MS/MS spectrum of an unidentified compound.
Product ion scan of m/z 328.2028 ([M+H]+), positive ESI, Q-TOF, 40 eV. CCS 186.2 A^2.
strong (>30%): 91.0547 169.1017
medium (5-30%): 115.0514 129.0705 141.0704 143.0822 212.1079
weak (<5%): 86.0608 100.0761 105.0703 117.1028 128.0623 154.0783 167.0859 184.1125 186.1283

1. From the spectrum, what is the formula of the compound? C19H25N3O2
2. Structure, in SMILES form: CCN(C)C(=O)CNC(=O)N1C2C=C(c3ccccc3)CC1CC2
